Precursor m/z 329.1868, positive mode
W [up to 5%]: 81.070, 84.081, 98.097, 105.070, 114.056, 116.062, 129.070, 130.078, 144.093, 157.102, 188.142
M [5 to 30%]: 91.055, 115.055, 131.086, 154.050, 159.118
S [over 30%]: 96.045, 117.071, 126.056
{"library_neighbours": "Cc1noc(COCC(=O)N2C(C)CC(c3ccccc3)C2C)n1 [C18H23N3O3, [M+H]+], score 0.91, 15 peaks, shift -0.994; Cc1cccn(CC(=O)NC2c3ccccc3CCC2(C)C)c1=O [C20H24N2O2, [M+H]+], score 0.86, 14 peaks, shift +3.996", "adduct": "[M+H]+", "formula": "C19H24N2O3", "precursor_ion": "C19H25N2O3+", "fragments": "159.118 C12H15+, 126.056 C6H8NO2+, 117.071 C9H9+, 96.045 C5H6NO+, 91.055 C7H7+", "diagnostic_ions": "91.055 = benzyl/tropylium", "rdbe": "9", "smiles": "c1(COCC(=O)N2CC(C)(C)CC2c2ccccc2)cc(C)on1", "instrument": "Bruker timsTOF Pro 2", "collision_energy": "40 eV", "ccs": "179.9"}
